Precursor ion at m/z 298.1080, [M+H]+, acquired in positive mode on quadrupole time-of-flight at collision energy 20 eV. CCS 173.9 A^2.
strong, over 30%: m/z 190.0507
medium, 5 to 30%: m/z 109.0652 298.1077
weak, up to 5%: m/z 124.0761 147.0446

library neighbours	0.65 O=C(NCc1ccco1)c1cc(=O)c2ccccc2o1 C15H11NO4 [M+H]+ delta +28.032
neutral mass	297.1001
candidate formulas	C17H15NO4 (+2.1 ppm), C18H11N5 (-2.4 ppm), C8H20N5O3PS (-5.8 ppm), C11H20ClNO6 (+9.5 ppm); 37 CHNOPSFCl formulas within 10 ppm
formula	C17H15NO4
rdbe	11
groups	amide, benzene ring, furan
smiles	Cc1ccc(C(C)NC(=O)c2cc(=O)c3ccccc3o2)o1
